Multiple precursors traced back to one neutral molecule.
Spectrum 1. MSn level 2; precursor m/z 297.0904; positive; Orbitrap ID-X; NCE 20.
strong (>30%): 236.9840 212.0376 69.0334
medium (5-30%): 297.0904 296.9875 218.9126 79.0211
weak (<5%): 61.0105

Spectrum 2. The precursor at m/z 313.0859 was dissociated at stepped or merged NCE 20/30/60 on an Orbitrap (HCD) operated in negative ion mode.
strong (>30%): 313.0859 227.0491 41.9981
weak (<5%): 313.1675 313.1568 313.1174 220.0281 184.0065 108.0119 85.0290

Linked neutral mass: 314.0937 from 297.0904 as [M+H-H2O]+, 314.0932 from 313.0859 as [M-H]-
{"formula": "C13H18N2O5S", "fragments": "from the [M+H-H2O]+ precursor, 212.0376 C9H10NO3S+; 69.0334 C4H5O+", "smiles": "CC(CNC(=O)c1cccc(S(=O)(=O)N(C)C)c1)C(=O)O"}
